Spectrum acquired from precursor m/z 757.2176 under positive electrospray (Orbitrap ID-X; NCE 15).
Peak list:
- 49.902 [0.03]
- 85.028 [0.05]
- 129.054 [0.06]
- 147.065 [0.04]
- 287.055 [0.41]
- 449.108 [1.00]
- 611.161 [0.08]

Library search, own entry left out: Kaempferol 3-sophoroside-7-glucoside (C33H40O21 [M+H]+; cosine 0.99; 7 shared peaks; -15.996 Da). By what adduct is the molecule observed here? [M+H]+. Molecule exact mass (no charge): 756.2113. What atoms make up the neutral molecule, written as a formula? C33H40O20. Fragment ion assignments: 611.161 C27H31O16+, 449.108 C21H21O11+, 287.055 C15H11O6+, 129.054 C6H9O3+, 85.028 C4H5O2+. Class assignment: Flavonoids / Flavonoid glycosides. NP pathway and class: Shikimates and Phenylpropanoids / Flavonoids / Flavonols. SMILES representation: CC1OC(OC2C(Oc3c(-c4ccc(O)cc4)oc4cc(OC5OC(CO)C(O)C(O)C5O)cc(O)c4c3=O)OC(CO)C(O)C2O)C(O)C(O)C1O. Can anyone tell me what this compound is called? Kaempferol 3-O-neohesperidoside 7-O-glucoside.
